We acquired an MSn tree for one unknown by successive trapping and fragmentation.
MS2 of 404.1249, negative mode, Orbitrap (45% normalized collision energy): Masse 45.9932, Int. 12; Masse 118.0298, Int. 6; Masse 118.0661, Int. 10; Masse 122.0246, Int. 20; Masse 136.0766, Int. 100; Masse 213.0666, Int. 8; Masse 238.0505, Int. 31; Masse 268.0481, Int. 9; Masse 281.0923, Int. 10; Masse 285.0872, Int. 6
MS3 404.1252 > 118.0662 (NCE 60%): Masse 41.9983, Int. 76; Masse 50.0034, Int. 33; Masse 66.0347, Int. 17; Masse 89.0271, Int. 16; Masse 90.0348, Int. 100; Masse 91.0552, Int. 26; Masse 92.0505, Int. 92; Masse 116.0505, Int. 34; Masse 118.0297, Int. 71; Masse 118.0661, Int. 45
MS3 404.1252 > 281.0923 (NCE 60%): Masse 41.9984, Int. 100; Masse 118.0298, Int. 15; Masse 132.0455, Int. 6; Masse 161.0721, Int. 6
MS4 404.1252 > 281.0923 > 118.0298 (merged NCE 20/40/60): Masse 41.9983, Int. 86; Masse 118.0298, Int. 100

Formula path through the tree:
C22H18N3O5- -(C14H10N2O5)-> C8H8N-
C22H18N3O5- -(C6H5NO2)-> C16H13N2O3- -(C9H9NO2)-> C7H4NO-
adduct	[M-H]-
formula	C22H19N3O5
class	Anilides
smiles	O=C(Nc1ccccc1C(=O)Nc1ccc(CCO)cc1)c1ccc([N+](=O)[O-])cc1
